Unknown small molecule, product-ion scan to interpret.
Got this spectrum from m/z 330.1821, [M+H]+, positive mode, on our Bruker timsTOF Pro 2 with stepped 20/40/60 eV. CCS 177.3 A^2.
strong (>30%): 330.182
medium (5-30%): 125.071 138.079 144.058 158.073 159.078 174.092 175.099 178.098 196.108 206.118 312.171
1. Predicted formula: C18H23N3O3
2. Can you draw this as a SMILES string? CCc1cc(O)nc(CN2CC(O)CC2c2cccc(OC)c2)n1
